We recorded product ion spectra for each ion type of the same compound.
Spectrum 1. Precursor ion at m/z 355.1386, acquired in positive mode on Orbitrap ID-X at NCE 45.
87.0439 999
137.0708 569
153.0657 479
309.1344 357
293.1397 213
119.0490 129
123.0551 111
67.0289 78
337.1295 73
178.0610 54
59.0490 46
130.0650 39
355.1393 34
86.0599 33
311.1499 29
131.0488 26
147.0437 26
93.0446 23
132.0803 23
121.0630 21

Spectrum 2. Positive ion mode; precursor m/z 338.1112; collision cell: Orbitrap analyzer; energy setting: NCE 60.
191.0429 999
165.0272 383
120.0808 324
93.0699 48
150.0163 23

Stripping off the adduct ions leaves 337.1048 from 355.1386 as [M+NH4]+; 337.1039 from 338.1112 as [M+H]+.
Predicted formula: C16H14F3N3O2. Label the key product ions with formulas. from the [M+NH4]+ precursor, 178.0610 C8H8N3O2+; 86.0599 C4H8NO+; 67.0289 C3H3N2+; 59.0490 C3H7O+. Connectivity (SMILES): n1(C(C)C(=O)N2Cc3ccccc3C2)nc(C(F)(F)F)ccc1=O.
